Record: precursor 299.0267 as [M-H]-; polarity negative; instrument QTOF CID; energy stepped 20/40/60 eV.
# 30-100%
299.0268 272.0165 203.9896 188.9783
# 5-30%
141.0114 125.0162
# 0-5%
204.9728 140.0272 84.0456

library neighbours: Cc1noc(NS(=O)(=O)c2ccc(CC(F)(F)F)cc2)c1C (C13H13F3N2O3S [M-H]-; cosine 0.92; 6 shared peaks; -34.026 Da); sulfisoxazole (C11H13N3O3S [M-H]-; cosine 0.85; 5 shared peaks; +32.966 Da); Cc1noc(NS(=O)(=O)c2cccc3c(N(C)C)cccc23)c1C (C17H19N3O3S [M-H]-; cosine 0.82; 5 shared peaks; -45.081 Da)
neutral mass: 300.0335
formula: C12H13ClN2O3S
smiles: Cc1ccc(S(=O)(=O)Nc2onc(C)c2C)cc1Cl
